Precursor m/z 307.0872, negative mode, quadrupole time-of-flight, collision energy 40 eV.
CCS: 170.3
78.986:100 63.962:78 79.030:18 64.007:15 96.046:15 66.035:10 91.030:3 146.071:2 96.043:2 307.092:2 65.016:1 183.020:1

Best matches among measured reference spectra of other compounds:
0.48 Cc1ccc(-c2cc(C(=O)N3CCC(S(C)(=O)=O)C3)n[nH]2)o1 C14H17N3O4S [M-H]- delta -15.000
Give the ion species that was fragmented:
[M-H]-
What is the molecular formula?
C13H16N4O3S
Key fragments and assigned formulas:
96.046 C5H6NO-; 79.030 C4H3N2-; 78.986 CH3O2S-; 66.035 C4H4N-; 63.962 O2S-
Which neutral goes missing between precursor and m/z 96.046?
C8H9N3O2S
Count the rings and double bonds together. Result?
8
Substance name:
N-(1,1-dioxo-1lambda6-thiolan-3-yl)-1-methyl-5-(1H-pyrrol-1-yl)-1H-pyrazole-4-carboxamide
Compound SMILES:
Cn1ncc(C(=O)NC2CCS(=O)(=O)C2)c1-n1cccc1
